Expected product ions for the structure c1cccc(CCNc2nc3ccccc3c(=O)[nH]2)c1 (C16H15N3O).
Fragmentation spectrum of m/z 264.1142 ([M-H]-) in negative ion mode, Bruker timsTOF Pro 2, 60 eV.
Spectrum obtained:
strong (>30%): 117.046 [C7H5N2-]
medium (5-30%): 115.030 [C7H3N2-] 142.041 [C8H4N3-] 160.052 [C8H6N3O-]
